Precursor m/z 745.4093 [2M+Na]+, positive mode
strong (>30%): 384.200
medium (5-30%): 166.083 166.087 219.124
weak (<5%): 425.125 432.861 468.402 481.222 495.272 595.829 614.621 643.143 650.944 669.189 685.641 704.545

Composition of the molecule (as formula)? C18H27N5O3
What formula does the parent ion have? C36H54N10NaO6+
Q: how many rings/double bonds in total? 8
Give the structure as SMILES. N1(c2nc(C)cc(CNC(=O)N3CCCC(C)(C(=O)O)C3)n2)CCCC1
Instrument: Bruker timsTOF Pro 2
Which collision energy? 60 eV
Collision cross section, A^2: 257.3
